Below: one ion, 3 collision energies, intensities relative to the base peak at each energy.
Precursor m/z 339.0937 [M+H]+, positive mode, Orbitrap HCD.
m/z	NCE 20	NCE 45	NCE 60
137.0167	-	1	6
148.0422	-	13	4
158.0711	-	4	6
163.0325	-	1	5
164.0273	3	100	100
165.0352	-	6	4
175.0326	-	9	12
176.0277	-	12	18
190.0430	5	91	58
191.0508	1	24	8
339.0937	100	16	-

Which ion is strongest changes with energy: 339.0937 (C14H19N4O2S2+) at the low end, 164.0273 (C7H6N3S+) at the high end.
Fragments: 191.0508 C9H9N3S+; 190.0430 C9H8N3S+; 176.0277 C8H6N3S+; 175.0326 C9H7N2S+; 164.0273 C7H6N3S+; 148.0422 C5H10NO2S+
Formula: C14H18N4O2S2
Smiles: CN(CC1CN(c2ncnc3ccsc23)C1)S(=O)(=O)C1CC1
